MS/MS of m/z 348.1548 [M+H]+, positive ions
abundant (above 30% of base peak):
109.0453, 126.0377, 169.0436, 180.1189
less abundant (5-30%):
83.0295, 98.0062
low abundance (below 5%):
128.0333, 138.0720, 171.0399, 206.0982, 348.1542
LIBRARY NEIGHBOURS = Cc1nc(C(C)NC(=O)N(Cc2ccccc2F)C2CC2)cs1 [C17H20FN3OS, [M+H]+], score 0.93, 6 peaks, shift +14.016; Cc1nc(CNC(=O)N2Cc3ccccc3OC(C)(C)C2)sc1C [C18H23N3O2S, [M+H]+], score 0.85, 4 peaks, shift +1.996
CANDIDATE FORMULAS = C18H22FN3OS (+2.2 ppm), C10H26FN5O3S2 (+4.1 ppm), C18H25N3S2 (-4.2 ppm), C21H21N3S (+5.5 ppm), C18H17N7O (-5.6 ppm); 62 CHNOPSFCl formulas within 10 ppm
FORMULA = C18H22FN3OS
FRAGMENTS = 180.1189 C11H15FN+, 126.0377 C6H8NS+, 109.0453 C7H6F+
DIAGNOSTIC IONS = 109.0453 = fluorobenzyl
SMILES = C(c1ccccc1F)N(C(=O)NC(CC)c1nccs1)C1CCC1
INSTRUMENT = Bruker timsTOF Pro 2
COLLISION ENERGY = stepped 20/40/60 eV
CCS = 178.2
